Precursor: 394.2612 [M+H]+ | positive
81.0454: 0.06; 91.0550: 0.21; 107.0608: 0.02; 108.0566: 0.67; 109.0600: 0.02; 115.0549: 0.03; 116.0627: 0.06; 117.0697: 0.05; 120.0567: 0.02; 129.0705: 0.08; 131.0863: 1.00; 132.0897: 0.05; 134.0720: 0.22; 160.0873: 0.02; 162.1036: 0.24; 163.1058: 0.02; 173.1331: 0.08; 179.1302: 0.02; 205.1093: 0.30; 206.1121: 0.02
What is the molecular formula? C23H31N5O. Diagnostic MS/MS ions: 91.0550 = benzyl/tropylium. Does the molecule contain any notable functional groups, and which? urea; benzene ring; piperidine. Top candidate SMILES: N(C(=O)NC1CCCc2ccc(C(C)C)cc21)C1CCN(c2cccnn2)CC1. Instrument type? Bruker timsTOF Pro 2. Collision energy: 60 eV. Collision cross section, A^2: 198.0.
